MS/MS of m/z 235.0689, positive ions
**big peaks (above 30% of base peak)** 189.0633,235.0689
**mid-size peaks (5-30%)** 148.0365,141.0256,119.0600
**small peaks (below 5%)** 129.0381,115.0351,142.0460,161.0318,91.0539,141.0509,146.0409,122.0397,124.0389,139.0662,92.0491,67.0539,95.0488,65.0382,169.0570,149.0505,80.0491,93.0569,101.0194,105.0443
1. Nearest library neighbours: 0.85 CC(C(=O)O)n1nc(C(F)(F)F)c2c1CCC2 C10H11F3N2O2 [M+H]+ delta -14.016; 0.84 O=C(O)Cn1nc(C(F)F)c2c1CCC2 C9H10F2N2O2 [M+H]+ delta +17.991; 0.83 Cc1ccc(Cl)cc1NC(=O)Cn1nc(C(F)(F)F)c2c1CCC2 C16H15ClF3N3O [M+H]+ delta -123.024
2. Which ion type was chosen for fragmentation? [M+H]+
3. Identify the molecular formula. C9H9F3N2O2
4. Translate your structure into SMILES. O=C(O)Cn1nc(C(F)(F)F)c2c1CCC2
5. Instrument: Orbitrap ID-X
6. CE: stepped or merged NCE 20/30/60
